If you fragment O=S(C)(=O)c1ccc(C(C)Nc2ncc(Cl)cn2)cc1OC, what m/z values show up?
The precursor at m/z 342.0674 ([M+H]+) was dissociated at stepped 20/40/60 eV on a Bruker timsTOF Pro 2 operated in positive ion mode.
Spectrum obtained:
91.055 = 14 [C7H7+], 103.006 = 9, 121.065 = 16, 130.017 = 100 [C4H5ClN3+], 135.045 = 12, 151.076 = 24, 213.058 = 33 [C10H13O3S+], 342.068 = 52 [C14H17ClN3O3S+]
